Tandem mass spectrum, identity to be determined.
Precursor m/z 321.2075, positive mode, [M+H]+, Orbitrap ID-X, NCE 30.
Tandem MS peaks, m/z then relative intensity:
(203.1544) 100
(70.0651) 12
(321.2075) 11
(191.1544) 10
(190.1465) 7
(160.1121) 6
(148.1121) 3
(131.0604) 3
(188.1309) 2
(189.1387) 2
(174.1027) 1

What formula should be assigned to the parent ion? C20H25N4+. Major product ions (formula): 203.1544 C13H19N2+; 191.1544 C12H19N2+; 70.0651 C4H8N+. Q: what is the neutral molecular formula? C20H24N4. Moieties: tertiary amine; aniline nitrogen; benzene ring; piperazine; imidazole. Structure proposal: Cc1ccc(N2CCN(Cc3nc4ccccc4[nH]3)CC2)cc1C.
